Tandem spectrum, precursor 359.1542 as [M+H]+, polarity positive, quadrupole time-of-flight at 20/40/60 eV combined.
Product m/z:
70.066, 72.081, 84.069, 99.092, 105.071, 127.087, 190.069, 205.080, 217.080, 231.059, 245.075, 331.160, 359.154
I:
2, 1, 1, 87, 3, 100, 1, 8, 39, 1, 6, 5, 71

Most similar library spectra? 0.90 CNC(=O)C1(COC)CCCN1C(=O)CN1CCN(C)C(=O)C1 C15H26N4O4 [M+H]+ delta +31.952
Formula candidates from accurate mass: C18H22N4O2S (+1.6 ppm), C14H30O6S2 (-4.1 ppm), C14H24F2O8 (+8.4 ppm), C13H20F2N8S (-8.5 ppm); 78 CHNOPSFCl formulas within 10 ppm
Determine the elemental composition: C18H22N4O2S
Peak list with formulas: 245.075 C13H13N2OS+, 217.080 C12H13N2S+, 205.080 C11H13N2S+, 127.087 C6H11N2O+, 99.092 C5H11N2+
Proposed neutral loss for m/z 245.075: C5H10N2O
Identify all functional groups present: amide; lactam; tertiary amine; benzene ring; piperazine; thiazole
Structure, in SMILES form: N1(CC(=O)Nc2ncc(Cc3cccc(C)c3)s2)CCN(C)C(=O)C1
